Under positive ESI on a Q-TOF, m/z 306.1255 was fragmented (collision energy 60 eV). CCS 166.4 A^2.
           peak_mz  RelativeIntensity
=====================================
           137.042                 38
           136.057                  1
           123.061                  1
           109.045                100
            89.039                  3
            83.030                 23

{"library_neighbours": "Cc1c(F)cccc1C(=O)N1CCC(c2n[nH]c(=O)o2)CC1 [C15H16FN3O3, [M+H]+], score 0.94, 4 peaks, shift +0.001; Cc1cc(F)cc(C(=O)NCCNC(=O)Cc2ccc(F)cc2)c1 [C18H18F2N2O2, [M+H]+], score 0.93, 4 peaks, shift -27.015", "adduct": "[M+H]+", "candidate_formulas": "C8H22ClFN5O2P (-0.5 ppm), C15H16FN3O3 (+2.1 ppm), C12H20ClF4NO (+4.2 ppm); 41 CHNOPSFCl formulas within 10 ppm", "formula": "C15H16FN3O3", "fragments": "109.045 C7H6F+", "diagnostic_ions": "109.045 = fluorobenzyl", "smiles": "N(C(=O)c1ccc(F)c(C)c1)C1COCC1Oc1cn[nH]c1"}
